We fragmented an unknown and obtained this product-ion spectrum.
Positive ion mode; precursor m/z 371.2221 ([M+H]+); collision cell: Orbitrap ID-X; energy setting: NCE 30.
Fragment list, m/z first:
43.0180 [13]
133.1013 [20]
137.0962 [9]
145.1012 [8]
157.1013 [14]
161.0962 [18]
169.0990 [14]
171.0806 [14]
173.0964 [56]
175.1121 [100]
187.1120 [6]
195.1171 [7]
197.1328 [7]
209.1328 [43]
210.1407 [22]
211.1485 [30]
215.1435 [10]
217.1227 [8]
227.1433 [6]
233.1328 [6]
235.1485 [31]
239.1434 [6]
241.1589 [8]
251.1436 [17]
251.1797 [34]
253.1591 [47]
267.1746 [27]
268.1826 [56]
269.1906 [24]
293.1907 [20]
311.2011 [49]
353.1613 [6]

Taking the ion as [M+H]+, the neutral mass is 371.2221 - 1.0073 = 370.2148 Da.
Only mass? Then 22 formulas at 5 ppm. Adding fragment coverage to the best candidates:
C23H30O4 +1.1 ppm, 96%
C13H28F2N6O4 +2.2 ppm, 62%
C17H31N4O3P +3.9 ppm, 83%
C11H25F3N10O -4.5 ppm, 80%
C23H30O4 explains the most fragment signal, so it is taken as the formula (+1.1 ppm, 9 rings plus double bonds).
Explaining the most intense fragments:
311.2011 C21H27O2+, loss of acetic acid (C2H4O2)
268.1826 C19H24O+, loss of C4H7O3
253.1591 C18H21O+, loss of C5H10O3
251.1797 C19H23+, loss of C4H8O4
209.1328 C16H17+, loss of C7H14O4
175.1121 C12H15O+, loss of C11H16O3
173.0964 C12H13O+, loss of C11H18O3
Result: Nomegestrol acetate | C23H30O4 | C(C)(=O)OC1(C(C)=O)CCC2C3C=C(C)C4=CC(=O)CCC4C3CCC21C
